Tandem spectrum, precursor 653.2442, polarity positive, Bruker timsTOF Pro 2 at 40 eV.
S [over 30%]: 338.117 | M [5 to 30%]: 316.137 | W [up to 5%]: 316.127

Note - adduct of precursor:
[2M+Na]+
Which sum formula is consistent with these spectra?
C18H18FNO3
